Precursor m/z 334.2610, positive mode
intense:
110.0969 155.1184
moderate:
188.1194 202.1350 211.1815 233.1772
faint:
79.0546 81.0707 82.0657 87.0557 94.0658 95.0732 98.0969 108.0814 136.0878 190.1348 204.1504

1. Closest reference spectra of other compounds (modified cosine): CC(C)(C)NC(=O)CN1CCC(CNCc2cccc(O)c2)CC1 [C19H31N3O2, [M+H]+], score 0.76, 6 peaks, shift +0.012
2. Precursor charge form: [M+H]+
3. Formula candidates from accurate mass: C15H32FN5O2 (-0.8 ppm), C18H31N5O (+2.6 ppm), C17H36ClN3O (-2.9 ppm), C17H35NO5 (+6.6 ppm); 7 CHNOPSFCl formulas within 10 ppm
4. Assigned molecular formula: C18H31N5O
5. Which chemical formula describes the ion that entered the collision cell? C18H32N5O+
6. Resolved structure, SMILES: C1CN(CC(=O)NC(C)(C)C)CCC1CNc1nc(C)cnc1C
7. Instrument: Bruker timsTOF Pro 2
8. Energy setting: 40 eV
9. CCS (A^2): 188.2
